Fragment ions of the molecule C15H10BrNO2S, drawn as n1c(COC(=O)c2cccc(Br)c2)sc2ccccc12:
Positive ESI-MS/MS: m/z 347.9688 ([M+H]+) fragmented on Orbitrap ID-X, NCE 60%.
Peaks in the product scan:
LARGE (over 30%)	148.0210
MEDIUM (5 to 30%)	182.9436, 104.0489, 44.9791
SMALL (up to 5%)	183.0661, 172.9593
